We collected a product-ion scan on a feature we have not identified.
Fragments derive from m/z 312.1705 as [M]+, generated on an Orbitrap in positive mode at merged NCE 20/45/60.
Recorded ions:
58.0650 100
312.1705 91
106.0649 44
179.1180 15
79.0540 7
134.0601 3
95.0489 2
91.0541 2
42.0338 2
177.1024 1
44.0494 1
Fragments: 179.1180 C10H15N2O+; 134.0601 C8H8NO+; 106.0649 C7H8N+; 79.0540 C6H7+; 58.0650 C3H8N+
Formula: C18H22N3O2+
Groups: amide, quaternary ammonium, benzene ring
Name: Carcainium
Smiles: C[N+](C)(CC(=O)Nc1ccccc1)CC(=O)Nc1ccccc1
